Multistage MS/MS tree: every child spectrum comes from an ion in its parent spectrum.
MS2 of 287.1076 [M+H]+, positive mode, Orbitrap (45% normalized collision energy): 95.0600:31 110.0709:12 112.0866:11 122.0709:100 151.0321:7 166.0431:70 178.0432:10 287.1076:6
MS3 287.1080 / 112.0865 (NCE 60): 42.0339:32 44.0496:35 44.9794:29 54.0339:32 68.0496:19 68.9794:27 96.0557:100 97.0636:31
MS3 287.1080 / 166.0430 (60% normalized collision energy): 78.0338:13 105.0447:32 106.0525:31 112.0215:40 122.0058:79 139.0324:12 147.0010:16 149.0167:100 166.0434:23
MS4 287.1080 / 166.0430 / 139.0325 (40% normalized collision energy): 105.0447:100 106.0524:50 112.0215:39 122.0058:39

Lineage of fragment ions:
C13H15N6S+, minus C8H5N3S gives C5H10N3+
C13H15N6S+, minus C6H7N3 gives C7H8N3S+, minus CHN gives C6H7N2S+
Q: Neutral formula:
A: C13H14N6S
Q: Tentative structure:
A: Cc1csc2ncnc(N3Cc4c(N)nn(C)c4C3)c12
Q: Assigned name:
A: 1-methyl-5-{5-methylthieno[2,3-d]pyrimidin-4-yl}-1H,4H,5H,6H-pyrrolo[3,4-c]pyrazol-3-amine
